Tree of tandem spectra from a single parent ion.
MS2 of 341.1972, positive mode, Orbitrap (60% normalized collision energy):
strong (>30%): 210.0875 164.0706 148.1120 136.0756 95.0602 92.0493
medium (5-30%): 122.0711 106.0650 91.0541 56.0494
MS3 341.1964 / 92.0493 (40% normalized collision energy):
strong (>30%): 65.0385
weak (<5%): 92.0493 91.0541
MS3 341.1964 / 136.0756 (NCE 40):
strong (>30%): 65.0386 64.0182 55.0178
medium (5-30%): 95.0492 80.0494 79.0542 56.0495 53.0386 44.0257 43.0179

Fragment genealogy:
C19H25N4O2+, minus C13H19N3O2 gives C6H6N+
C19H25N4O2+, minus C11H15N3O gives C8H10NO+
Question: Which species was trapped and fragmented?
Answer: [M+H]+
Question: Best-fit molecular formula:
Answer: C19H24N4O2
Question: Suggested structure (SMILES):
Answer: CCCCc1ccc(NC(=O)c2ccc(N3CCOCC3)nn2)cc1
